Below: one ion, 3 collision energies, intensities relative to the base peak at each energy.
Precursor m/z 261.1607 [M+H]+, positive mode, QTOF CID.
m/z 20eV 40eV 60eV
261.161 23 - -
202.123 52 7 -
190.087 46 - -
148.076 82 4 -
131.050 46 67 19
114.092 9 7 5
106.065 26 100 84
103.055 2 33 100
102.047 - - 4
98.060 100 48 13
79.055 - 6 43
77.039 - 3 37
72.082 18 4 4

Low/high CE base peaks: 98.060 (C5H8NO+) / 103.055 (C8H7+).
Q: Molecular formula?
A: C15H20N2O2
Q: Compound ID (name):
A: N-[3-oxo-1-phenyl-3-(pyrrolidin-1-yl)propyl]acetamide
Q: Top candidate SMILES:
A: CC(=O)NC(CC(=O)N1CCCC1)c1ccccc1
